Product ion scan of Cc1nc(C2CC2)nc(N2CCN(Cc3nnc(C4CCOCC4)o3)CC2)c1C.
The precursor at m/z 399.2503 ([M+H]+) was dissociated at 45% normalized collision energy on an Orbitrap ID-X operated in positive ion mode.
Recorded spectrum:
DOMINANT (above 30% of base peak): m/z 190.1338	245.1761
INTERMEDIATE (5-30%): m/z 82.0650	164.1183	188.1181	216.1497	399.2502
